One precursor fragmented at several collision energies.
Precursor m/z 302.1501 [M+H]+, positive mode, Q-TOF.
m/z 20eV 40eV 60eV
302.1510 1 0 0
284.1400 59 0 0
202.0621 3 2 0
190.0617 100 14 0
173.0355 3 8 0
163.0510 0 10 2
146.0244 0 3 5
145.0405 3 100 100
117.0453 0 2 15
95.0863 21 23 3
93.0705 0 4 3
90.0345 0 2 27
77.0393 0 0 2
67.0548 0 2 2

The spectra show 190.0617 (C9H8N3O2+) as the strongest signal at low energy, with 145.0405 (C8H5N2O+) taking its place at high energy.
Question: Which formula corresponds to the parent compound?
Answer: C16H19N3O3
Question: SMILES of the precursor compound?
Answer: c1(C(=O)NCC2(O)CCCCC2)nc2ccccc2c(=O)[nH]1
Question: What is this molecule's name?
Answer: N-[(1-hydroxycyclohexyl)methyl]-4-oxo-3,4-dihydroquinazoline-2-carboxamide
